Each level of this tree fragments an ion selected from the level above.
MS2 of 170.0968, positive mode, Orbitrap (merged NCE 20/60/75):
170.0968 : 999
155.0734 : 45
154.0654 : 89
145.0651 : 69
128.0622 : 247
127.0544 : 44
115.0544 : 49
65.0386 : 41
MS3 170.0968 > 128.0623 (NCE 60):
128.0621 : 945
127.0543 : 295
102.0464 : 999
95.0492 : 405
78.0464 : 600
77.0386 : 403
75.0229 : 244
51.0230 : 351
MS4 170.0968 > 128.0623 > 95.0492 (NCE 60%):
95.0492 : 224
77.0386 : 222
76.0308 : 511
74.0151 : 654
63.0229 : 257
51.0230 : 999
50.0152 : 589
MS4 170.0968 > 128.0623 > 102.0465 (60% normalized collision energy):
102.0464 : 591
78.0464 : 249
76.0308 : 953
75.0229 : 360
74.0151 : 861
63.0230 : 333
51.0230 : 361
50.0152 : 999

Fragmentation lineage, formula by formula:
C12H12N+ -(C2H4N)-> C10H8+ -(C2H2)-> C8H6+
adduct	[M]+
formula	C12H12N+
name	Cyperquat
smiles	C[n+]1ccc(-c2ccccc2)cc1
